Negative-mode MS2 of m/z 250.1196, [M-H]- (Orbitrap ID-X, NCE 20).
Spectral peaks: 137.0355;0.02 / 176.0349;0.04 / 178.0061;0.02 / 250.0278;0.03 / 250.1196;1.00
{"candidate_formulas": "C10H19F2N3S (+0.4 ppm), C12H17N3O3 (-0.5 ppm), C7H18ClN7O (+2.9 ppm)", "formula": "C12H17N3O3", "smiles": "CC(C)CC(N)C(=O)Nc1ccc([N+](=O)[O-])cc1"}
